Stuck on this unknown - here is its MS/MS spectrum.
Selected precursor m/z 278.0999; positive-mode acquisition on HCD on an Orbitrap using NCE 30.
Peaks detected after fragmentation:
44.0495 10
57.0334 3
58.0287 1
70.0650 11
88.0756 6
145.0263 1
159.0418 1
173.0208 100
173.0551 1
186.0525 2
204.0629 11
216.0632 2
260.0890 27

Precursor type [M+H]+; M(neutral) = 278.0999 - 1.0073 = 277.0926 Da.
Mass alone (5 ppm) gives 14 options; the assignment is C12H14F3NO3, error +0.2 ppm, RDBE 5.
How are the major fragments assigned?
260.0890 C12H13F3NO2+, loss of water (H2O)
204.0629 C9H9F3NO+, loss of C3H6O2 (methyl acetate or propionic acid)
173.0208 C8H4F3O+, loss of C4H11NO2
88.0756 C4H10NO+, loss of C8H5F3O2
70.0650 C4H8N+, loss of C8H7F3O3
57.0334 C3H5O+, loss of C9H10F3NO2
44.0495 C2H6N+, loss of C10H9F3O3
Result: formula C12H14F3NO3, SMILES CN(CC(O)CO)C(=O)c1ccc(C(F)F)c(F)c1
